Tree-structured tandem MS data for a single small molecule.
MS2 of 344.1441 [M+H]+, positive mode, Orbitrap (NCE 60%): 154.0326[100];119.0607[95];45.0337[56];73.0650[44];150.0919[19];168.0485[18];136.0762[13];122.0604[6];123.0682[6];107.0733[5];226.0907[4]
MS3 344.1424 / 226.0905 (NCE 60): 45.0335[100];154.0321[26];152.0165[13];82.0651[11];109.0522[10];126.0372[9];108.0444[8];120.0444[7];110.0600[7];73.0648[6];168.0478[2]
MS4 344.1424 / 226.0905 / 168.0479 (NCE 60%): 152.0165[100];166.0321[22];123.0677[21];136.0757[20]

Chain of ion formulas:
C18H22N3O2S+, minus C7H6N2 gives C11H16NO2S+, minus C3H6O gives C8H10NOS+
Q: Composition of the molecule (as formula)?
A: C18H21N3O2S
Q: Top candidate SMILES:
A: COCCCOc1ccnc(CSc2nc3ccccc3[nH]2)c1C
